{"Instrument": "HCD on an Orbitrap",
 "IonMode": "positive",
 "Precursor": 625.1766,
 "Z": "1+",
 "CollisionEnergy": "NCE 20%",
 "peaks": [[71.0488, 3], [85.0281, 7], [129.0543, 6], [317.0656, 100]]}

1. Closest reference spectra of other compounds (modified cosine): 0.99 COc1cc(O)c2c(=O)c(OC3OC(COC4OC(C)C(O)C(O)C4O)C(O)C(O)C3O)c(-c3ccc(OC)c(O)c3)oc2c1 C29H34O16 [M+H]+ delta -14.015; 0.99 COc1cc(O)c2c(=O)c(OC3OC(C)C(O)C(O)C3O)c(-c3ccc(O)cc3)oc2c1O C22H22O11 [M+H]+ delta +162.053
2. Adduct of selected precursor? [M+H]+
3. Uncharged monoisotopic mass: 624.1690
4. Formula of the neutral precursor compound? C28H32O16
5. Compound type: Flavonoid glycosides
6. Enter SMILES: COc1cc(-c2oc3cc(O)cc(O)c3c(=O)c2OC2OC(COC3OC(C)C(O)C(O)C3O)C(O)C(O)C2O)ccc1O
7. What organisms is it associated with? Calendula officinalis, Ginkgo biloba, Artemisia capillaris, Nitraria retusa, among others
